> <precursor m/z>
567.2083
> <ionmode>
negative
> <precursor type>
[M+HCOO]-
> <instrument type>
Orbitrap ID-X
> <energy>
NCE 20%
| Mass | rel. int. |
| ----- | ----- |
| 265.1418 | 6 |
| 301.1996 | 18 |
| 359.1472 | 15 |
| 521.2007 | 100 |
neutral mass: 522.2101
candidate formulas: C26H34O11 (0.0 ppm), C24H33F3O9 (+4.7 ppm), C26H28F2N8S (-4.7 ppm); 198 CHNOPSFCl formulas within 5 ppm
formula: C26H34O11
fragments: 521.2007 C26H33O11-
smiles: COc1cc(C2c3cc(O)c(OC)cc3CC(COC3OC(CO)C(O)C(O)C3O)C2CO)ccc1O
